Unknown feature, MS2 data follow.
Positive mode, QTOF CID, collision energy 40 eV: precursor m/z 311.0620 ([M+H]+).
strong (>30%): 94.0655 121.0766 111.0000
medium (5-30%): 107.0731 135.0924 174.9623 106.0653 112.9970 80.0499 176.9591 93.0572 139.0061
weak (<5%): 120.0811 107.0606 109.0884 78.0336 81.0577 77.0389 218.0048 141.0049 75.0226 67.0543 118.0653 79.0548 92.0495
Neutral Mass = 310.0543
Precursor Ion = C14H16ClN2O2S+
Formula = C14H15ClN2O2S
Rdbe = 8
Smiles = CC1c2cccn2CCN1S(=O)(=O)c1ccc(Cl)cc1
